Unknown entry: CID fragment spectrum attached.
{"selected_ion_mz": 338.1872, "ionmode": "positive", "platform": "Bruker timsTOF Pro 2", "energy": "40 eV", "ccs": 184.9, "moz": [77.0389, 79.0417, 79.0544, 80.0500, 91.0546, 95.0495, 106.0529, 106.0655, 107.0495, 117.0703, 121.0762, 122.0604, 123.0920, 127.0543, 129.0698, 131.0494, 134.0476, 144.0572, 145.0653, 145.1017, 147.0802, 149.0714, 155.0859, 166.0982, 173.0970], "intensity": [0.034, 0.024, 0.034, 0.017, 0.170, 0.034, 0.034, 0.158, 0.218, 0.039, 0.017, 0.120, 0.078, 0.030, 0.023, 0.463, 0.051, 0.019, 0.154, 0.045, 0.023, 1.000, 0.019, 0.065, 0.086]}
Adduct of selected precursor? [M+H]+
Monoisotopic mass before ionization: 337.1790
Molecular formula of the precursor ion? C20H24N3O2+
What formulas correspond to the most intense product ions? 173.0970 C12H13O+; 149.0714 C8H9N2O+; 145.0653 C10H9O+; 131.0494 C9H7O+; 122.0604 C7H8NO+; 107.0495 C7H7O+; 106.0655 C7H8N+; 91.0546 C7H7+
Calculated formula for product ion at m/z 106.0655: C7H8N+
What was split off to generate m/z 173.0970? C8H11N3O
Formula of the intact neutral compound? C20H23N3O2
Hydrogen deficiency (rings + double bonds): 11
Which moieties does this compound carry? urea; benzene ring; pyridine
SMILES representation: CC(NC(=O)NC1CC2(CCC2)Oc2ccccc21)c1cccnc1
Annotated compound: 3-{3,4-dihydrospiro[1-benzopyran-2,1'-cyclobutan]-4-yl}-1-[1-(pyridin-3-yl)ethyl]urea
